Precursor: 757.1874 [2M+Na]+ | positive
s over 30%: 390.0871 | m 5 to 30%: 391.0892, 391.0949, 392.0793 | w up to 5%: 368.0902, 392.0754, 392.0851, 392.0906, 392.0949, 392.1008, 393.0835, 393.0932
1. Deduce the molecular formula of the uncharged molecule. C19H17N3O3S
2. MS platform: Bruker timsTOF Pro 2
3. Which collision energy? 20 eV
4. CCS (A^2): 254.2
